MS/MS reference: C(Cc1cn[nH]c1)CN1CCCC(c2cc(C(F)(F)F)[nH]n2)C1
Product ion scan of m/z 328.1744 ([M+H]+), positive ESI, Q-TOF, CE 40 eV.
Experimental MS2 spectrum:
-----
328.1752=100
232.1060=24
220.1066=43
191.0798=23
183.0737=12
109.0764=25
84.0809=12
81.0449=75
-----
CCS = 174.4
